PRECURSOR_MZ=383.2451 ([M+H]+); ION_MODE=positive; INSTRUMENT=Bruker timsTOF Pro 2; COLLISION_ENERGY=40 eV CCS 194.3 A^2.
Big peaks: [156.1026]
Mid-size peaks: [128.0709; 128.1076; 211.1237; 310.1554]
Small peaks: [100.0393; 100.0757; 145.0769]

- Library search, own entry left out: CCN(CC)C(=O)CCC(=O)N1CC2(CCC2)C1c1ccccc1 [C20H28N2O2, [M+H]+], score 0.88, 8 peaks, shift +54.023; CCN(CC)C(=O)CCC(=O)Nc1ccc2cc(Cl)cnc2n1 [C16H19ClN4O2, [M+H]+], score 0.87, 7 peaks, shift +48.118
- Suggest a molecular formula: C22H30N4O2
- Main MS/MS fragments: 310.1554 C18H20N3O2+; 211.1237 C14H15N2+; 156.1026 C8H14NO2+; 128.1076 C7H14NO+; 128.0709 C6H10NO2+; 100.0757 C5H10NO+
- What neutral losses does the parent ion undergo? C4H11N (diethylamine) to 310.1554
- SMILES: C1CCCN(C(=O)CCC(=O)N(CC)CC)C1c1nc(-c2ccccc2)c[nH]1
